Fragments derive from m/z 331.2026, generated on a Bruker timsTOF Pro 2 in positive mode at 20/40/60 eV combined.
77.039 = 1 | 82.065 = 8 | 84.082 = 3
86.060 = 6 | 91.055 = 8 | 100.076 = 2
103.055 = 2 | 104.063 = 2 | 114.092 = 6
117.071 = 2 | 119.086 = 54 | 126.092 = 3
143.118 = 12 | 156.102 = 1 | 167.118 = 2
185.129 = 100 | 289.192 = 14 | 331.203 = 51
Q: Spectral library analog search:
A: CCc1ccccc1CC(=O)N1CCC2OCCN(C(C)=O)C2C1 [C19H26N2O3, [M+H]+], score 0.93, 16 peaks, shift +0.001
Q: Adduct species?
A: [M+H]+
Q: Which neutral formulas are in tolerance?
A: C11H28ClFN6O2 (+2.1 ppm), C19H26N2O3 (+3.0 ppm), C12H23FN8O2 (+7.6 ppm), C19H29ClF2 (+8.3 ppm); 25 CHNOPSFCl formulas within 10 ppm
Q: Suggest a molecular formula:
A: C19H26N2O3
Q: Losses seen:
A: C2H2O (ketene) to 289.192
Q: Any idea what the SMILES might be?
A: CC(=O)N1CCOC2CCN(C(=O)Cc3cc(C)ccc3C)CC21
